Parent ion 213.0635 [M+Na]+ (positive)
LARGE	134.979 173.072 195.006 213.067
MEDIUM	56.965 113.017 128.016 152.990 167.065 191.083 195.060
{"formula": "C10H10N2O2", "rdbe": "7", "groups": "carboxylic acid, pyrimidine", "smiles": "Cc1cc(C)n2ccc(C(=O)O)c2n1", "instrument": "Orbitrap ID-X", "collision_energy": "NCE 30"}
